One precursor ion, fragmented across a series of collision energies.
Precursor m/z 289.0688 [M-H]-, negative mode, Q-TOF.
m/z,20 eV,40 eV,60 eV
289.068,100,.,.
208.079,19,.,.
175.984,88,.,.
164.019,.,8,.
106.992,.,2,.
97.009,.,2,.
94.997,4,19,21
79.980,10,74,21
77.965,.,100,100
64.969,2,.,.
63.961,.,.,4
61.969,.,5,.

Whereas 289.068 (C11H17N2O3S2-) is the most intense fragment under gentle conditions, 77.965 (NO2S-) prevails under harsh ones.
formula: C11H18N2O3S2
smiles: CC(C)CC(=O)NCCc1ccc(S(N)(=O)=O)s1
